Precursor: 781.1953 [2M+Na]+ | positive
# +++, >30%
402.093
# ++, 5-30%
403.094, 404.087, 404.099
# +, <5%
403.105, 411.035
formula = C17H21N3O3S2
instrument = Bruker timsTOF Pro 2
collision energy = 40 eV
ccs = 273.0
